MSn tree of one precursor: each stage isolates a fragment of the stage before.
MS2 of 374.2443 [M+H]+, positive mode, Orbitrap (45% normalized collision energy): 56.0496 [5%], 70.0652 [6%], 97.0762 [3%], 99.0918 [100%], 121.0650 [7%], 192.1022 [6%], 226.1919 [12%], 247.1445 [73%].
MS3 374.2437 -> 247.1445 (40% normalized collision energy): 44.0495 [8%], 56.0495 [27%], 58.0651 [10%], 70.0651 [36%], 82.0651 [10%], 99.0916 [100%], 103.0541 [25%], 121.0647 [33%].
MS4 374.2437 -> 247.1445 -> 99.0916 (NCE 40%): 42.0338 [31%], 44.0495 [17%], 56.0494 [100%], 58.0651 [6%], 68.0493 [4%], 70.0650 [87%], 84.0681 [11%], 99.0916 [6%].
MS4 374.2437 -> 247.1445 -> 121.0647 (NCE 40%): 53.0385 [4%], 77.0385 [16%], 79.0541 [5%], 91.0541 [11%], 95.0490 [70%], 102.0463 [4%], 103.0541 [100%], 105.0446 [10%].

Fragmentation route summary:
C21H32N3O3+ -(C7H13NO)-> C14H19N2O2+ -(C9H8O2)-> C5H11N2+
C21H32N3O3+ -(C7H13NO)-> C14H19N2O2+ -(C6H10N2O)-> C8H9O+
Anyone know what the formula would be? C21H31N3O3. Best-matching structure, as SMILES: c1ccccc1CC(O)C(=O)N1CCN(CC(=O)N2CCCCCC2)CC1.
